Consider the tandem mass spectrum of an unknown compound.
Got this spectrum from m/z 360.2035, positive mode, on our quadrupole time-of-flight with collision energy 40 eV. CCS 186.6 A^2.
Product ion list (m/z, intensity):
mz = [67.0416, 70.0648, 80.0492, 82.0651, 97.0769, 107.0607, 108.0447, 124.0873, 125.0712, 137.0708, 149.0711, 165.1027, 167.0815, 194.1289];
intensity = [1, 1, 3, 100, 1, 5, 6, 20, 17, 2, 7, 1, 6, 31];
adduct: [M+H]+
formula: C18H25N5O3
smiles: CCCc1nc(CN2CCC(Oc3ccnc(CNC(C)=O)c3)C2)no1
